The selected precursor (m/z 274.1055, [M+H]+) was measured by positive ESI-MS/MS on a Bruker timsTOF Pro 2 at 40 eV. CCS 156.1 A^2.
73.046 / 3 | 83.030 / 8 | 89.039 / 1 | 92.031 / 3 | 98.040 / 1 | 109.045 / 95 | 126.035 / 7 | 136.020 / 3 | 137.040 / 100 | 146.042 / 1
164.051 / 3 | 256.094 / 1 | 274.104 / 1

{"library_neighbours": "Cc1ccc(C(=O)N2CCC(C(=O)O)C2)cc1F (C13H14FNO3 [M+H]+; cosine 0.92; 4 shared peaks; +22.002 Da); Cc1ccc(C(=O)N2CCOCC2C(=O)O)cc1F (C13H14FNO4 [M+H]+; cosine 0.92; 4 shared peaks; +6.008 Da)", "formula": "C13H14F3NO2", "rdbe": "6", "smiles": "Cc1c(F)cccc1C(=O)N1CCC(O)(C(F)F)C1", "name": "3-(difluoromethyl)-1-(3-fluoro-2-methylbenzoyl)pyrrolidin-3-ol"}
